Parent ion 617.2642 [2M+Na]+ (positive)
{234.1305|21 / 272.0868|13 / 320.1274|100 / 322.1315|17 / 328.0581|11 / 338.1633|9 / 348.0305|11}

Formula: C15H20FNO4
Fragments: 320.1274 C15H20FNNaO4+
Instrument: Bruker timsTOF Pro 2
Collision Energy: 60 eV
Ccs: 236.1
